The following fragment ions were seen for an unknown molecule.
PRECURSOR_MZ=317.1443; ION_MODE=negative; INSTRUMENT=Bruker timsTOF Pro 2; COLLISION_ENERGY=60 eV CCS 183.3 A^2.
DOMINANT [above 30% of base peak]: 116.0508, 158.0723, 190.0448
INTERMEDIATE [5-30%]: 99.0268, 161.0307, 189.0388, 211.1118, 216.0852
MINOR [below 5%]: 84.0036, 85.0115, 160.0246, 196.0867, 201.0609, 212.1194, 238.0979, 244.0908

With [M-H]- as the ion type, we get M = 317.1443 + 1.0073 = 318.1516.
Only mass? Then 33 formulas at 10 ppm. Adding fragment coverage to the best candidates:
C16H22N4OS +0.5 ppm, 100%
C14H24FN2O3P +2.3 ppm, 93%
C9H19FN10S +5.3 ppm, 97%
Going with C16H22N4OS here - most fragments fit it, +0.5 ppm off, RDBE 8.
The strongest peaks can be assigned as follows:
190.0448 C9H8N3S-, loss of C7H13NO
158.0723 C9H8N3-, loss of C7H13NOS
99.0268 C5H7S-, loss of C11H14N4O
85.0115 C4H5S-, loss of C12H16N4O
The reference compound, Cc1ccc(-c2nnc(SC(C(=O)N(C)C)C(C)C)[nH]2)cc1, has the formula C16H22N4OS.
